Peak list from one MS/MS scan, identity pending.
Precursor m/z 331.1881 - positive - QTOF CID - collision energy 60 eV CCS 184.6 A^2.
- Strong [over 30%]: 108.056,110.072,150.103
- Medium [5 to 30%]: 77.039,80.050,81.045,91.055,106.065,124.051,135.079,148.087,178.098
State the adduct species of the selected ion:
[M+H]+
exact_mass_neutral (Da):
330.1804
Composition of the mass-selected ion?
C16H23N6O2+
Fragment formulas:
178.098 C9H12N3O+, 150.103 C8H12N3+, 148.087 C8H10N3+, 124.051 C5H6N3O+, 110.072 C5H8N3+, 108.056 C5H6N3+, 81.045 C4H5N2+, 80.050 C5H6N+
What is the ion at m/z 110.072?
C5H8N3+
To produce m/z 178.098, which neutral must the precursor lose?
C7H11N3O
Provide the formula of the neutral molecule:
C16H22N6O2
DBE:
9
What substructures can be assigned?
lactam, alcohol, pyrazole
What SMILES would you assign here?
Cn1ccc(N2CCCC(n3cc(CC4(O)CCC4)nn3)C2=O)n1
